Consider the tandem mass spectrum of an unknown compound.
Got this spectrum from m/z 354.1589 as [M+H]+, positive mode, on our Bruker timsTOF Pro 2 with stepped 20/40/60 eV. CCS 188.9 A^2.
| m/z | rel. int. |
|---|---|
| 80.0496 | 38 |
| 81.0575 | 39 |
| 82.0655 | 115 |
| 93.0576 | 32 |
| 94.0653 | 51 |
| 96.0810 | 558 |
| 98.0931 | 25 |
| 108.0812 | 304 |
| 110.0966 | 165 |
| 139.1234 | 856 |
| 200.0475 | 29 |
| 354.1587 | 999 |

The [M+H]+ assignment implies a neutral mass of 354.1589 - 1.0073 = 353.1516 Da.
Accurate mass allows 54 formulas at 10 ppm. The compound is C17H24ClN3O3 (+2.8 ppm, 7 rings plus double bonds).
Peak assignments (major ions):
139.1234 C8H15N2+, loss of C9H10ClNO3
110.0966 C7H12N+, loss of C10H13ClN2O3
108.0812 C7H10N+, loss of C10H15ClN2O3
96.0810 C6H10N+, loss of C11H15ClN2O3
82.0655 C5H8N+, loss of C12H17ClN2O3
Everything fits COc1cc(OC)c(NC(=O)CN2CC3CCN(C)C3C2)cc1Cl, a C17H24ClN3O3 molecule.
